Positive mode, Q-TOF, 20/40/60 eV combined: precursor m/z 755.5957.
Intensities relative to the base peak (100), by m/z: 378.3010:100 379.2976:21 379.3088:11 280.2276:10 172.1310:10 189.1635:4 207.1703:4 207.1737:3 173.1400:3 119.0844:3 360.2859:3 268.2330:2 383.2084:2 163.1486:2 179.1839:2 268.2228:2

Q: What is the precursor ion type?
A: [2M+H]+
Q: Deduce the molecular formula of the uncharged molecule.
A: C23H39NO3
Q: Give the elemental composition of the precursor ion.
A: C46H79N2O6+
Q: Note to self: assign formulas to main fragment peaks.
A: 378.3010 C23H40NO3+, 280.2276 C17H30NO2+, 207.1737 C14H23O+, 189.1635 C14H21+
Q: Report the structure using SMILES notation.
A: CCC(C)(C)C1CCC2(CC1)CC2C(=O)N1CCOC2(CCOCC2)CC1
